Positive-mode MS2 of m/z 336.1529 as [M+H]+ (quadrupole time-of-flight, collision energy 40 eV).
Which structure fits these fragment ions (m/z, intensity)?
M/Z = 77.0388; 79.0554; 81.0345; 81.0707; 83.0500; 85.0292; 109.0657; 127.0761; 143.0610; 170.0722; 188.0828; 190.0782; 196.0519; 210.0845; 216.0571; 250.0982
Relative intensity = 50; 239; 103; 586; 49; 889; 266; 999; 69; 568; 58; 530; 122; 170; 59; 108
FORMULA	C17H19F2N3O2
GROUPS	amide; benzene ring; pyrazole
SMILES	c1(C(F)F)c(NC(=O)CCC2CCCO2)cnn1-c1ccccc1
